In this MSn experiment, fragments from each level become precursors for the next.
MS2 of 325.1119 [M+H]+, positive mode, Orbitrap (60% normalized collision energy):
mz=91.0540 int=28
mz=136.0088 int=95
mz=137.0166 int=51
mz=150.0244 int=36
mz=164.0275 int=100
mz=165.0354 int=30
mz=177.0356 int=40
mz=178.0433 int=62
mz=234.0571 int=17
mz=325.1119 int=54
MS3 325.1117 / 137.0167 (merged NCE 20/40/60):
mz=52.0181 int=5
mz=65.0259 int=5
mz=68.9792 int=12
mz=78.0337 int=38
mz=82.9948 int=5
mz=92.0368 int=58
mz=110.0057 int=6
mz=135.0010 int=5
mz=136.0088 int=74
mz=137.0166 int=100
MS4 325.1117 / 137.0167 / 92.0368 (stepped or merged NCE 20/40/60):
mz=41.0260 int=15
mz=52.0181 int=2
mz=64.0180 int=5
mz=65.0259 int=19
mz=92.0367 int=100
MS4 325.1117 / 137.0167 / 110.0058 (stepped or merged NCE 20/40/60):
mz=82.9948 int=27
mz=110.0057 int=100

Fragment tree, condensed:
C17H17N4OS+, minus C11H12N2O gives C6H5N2S+, minus CHS gives C5H4N2+
C17H17N4OS+, minus C11H12N2O gives C6H5N2S+, minus CHN gives C5H4NS+
Formula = C17H16N4OS
Smiles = O=C1CN(c2nc3cnccc3s2)CCN1Cc1ccccc1
